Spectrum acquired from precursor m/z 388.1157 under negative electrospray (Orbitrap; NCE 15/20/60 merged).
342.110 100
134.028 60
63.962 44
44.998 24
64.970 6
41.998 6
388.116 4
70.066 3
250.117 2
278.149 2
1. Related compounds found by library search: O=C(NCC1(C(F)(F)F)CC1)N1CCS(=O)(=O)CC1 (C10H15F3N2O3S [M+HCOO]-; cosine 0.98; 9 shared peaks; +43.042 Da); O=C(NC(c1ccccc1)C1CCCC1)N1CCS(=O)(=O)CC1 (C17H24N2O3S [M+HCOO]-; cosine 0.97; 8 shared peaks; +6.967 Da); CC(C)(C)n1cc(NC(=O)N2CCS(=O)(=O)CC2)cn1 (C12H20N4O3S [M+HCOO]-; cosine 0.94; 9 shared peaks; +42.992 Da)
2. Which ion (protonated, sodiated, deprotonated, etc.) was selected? [M+HCOO]-
3. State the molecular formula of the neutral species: C12H20F3N3O3S
4. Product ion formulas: 342.110 C12H19F3N3O3S-; 134.028 C4H8NO2S-; 64.970 HO2S-; 63.962 O2S-; 41.998 CNO-
5. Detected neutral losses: CH2O2 (formic acid from the adduct) to 342.110
6. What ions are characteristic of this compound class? 41.998 = cyanate
7. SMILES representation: O=C(NCC1CCN(CC(F)(F)F)C1)N1CCS(=O)(=O)CC1
